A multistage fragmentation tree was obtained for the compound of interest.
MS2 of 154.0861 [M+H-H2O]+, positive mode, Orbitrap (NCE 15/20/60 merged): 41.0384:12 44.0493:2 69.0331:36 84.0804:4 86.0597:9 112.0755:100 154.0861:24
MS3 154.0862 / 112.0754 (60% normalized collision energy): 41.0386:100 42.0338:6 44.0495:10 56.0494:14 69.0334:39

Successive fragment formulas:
C8H12NO2+, minus C2H2O gives C6H10NO+
Identify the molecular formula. C8H13NO3
Structure, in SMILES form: CC(CC(=O)O)N1CCCC1=O
